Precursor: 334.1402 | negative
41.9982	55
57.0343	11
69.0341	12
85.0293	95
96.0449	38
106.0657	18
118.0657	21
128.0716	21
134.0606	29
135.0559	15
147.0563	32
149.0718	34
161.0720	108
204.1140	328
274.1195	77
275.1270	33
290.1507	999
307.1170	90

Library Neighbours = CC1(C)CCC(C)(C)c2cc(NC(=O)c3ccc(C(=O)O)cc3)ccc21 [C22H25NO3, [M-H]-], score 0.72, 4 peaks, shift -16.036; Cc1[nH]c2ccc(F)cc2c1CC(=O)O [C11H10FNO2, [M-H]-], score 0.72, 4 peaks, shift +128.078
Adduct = [M-H]-
Candidate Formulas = C13H25ClF3NO3 (-0.1 ppm), C12H25F3NO4P (+0.4 ppm), C16H21N3O5 (-1.9 ppm), C17H22FN3OS (+2.1 ppm), C15H24F2NO3P (+3.8 ppm); 19 CHNOPSFCl formulas within 5 ppm
Formula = C16H21N3O5
Precursor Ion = C16H20N3O5-
Diagnostic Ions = 41.9982 = cyanate
Smiles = COC(C)(C(=O)O)C(=O)N1CCN(c2ccc(C(N)=O)cc2)CC1
Instrument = Orbitrap ID-X
Collision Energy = NCE 15/20/60 merged
